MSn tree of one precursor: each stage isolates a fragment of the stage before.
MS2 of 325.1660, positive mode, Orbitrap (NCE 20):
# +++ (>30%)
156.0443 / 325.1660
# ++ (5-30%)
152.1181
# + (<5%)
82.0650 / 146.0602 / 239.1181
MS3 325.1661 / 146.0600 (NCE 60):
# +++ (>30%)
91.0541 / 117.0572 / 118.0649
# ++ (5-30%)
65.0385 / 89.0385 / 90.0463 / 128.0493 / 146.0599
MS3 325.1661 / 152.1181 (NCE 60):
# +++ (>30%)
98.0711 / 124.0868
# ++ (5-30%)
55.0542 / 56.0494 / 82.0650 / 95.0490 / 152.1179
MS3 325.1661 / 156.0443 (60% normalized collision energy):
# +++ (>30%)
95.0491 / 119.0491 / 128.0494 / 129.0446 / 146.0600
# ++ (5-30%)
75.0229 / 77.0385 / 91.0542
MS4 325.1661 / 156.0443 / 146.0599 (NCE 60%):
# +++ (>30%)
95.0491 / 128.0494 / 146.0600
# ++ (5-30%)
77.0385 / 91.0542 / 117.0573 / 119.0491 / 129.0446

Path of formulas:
C18H21N4O2+, minus C10H7NO2 gives C8H14N3+
C18H21N4O2+, minus C8H15N3O gives C10H6NO+
Q: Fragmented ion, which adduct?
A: [M+H]+
Q: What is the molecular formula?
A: C18H20N4O2
Q: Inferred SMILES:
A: O=C(c1cncc2ccccc12)N1CCC(N2CCNC2=O)CC1
